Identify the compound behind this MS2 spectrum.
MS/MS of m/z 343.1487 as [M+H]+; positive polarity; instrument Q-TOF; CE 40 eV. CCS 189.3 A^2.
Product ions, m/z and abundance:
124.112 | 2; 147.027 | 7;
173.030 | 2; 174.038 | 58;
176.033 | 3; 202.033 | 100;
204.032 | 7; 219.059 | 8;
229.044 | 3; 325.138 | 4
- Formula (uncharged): C19H22N2O2S
- SMILES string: Cc1nc(-c2cccs2)ccc1C(=O)NCC(O)(C1CC1)C1CC1
